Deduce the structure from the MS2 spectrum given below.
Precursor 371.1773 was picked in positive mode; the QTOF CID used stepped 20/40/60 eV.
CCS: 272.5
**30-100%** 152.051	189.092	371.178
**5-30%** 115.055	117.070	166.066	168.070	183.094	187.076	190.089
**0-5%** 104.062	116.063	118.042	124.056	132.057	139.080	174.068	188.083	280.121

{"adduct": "[M+H]+", "fragments": "189.092 C12H13O2+; 183.094 C9H12FN2O+; 152.051 C8H7FNO+", "formula": "C21H23FN2O3", "smiles": "CN(C)c1ccc(C(=O)NC(c2ccc3c(c2)OCCO3)C2CC2)c(F)c1"}
